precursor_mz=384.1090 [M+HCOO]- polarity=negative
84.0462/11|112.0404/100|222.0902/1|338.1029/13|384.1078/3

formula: C14H18ClN5O3
fragments: 338.1029 C14H17ClN5O3-, 112.0404 C5H6NO2-, 84.0462 C4H6NO-
smiles: CNC(=O)C1CC(=O)N(C2CN(C(=O)c3c(Cl)cnn3C)C2)C1
instrument: Bruker timsTOF Pro 2
collision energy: stepped 20/40/60 eV
ccs: 185.6
